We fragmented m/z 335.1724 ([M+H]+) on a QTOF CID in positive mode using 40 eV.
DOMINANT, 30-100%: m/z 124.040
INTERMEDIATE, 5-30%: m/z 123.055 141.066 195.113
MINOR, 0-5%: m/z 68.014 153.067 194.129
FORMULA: C16H22N4O4
SMILES: CCc1ocnc1C(=O)NCC(CC)NC(=O)c1ncoc1CC
